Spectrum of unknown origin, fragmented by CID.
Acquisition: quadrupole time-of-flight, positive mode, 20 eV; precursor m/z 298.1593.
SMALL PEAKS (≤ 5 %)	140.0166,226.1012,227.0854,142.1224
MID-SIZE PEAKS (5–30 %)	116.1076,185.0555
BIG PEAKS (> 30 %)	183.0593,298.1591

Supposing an [M+H]+ ion, M works out to 298.1593 - 1.0073 = 297.1520 Da.
Filtering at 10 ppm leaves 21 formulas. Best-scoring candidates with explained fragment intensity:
C14H23N3O2S +3.1 ppm, 95%
C13H25ClFNO3 +4.5 ppm, 93%
C12H25FNO4P +5.0 ppm, 93%
C9H24ClN7S +6.0 ppm, 91%
Only C14H23N3O2S explains m/z 140.0166, assigning it to C6H6NOS+; C13H25ClFNO3 does not.
Top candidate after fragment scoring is C14H23N3O2S at +3.1 ppm with RDBE 5.
Reading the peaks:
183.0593 C8H11N2OS+, loss of C6H13NO
116.1076 C6H14NO+, loss of C8H10N2OS
Putative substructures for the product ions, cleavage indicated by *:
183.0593 *CCNC(=O)c1sc(C)nc1C
116.1076 *N1CCOC(C)(C)C1
Identified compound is N-[2-(2,2-dimethylmorpholin-4-yl)ethyl]-2,4-dimethyl-1,3-thiazole-5-carboxamide; C14H23N3O2S; Cc1nc(C)c(C(=O)NCCN2CCOC(C)(C)C2)s1
